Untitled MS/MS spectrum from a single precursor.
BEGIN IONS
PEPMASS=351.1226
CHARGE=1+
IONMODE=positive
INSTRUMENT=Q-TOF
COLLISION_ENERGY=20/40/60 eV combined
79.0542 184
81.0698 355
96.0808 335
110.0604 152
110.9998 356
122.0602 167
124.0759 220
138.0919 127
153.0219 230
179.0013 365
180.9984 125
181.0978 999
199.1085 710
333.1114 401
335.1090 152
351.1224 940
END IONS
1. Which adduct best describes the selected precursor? [M+H]+
2. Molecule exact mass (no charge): 350.1146
3. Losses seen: H2O (water) to 333.1114
4. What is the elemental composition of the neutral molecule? C16H19ClN4O3
5. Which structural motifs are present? amide, alcohol, aniline nitrogen, benzene ring, piperidine, aryl chloride
6. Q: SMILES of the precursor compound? CNC(=O)CC1(O)CCCN(c2nc(-c3cccc(Cl)c3)no2)C1
7. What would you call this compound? 2-{1-[3-(3-chlorophenyl)-1,2,4-oxadiazol-5-yl]-3-hydroxypiperidin-3-yl}-N-methylacetamide
